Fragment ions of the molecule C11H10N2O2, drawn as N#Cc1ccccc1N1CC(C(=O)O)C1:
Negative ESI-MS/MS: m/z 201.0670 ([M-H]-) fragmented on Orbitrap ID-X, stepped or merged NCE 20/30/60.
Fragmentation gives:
strong (>30%): 41.0030 [C2HO-] 71.0135 [C3H3O2-] 157.0766 [C10H9N2-] 171.0558 [C10H7N2O-] 201.0663 [C11H9N2O2-]
medium (5-30%): 102.0347 [C7H4N-] 116.0378 [C7H4N2-] 117.0456 [C7H5N2-]
